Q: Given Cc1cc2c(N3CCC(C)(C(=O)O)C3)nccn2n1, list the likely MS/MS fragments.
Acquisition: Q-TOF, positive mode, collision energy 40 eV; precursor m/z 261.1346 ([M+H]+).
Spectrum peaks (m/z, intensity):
132.0567 223 "C7H6N3+"; 148.0767 168; 149.0822 128 "C7H9N4+"; 161.0825 155 "C8H9N4+"; 173.0837 125 "C9H9N4+"; 187.0982 506 "C10H11N4+"; 198.1028 213 "C12H12N3+"; 199.0990 203 "C11H11N4+"; 200.1059 287; 213.1141 93 "C12H13N4+"; 215.1296 999 "C12H15N4+"
CCS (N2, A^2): 160.0
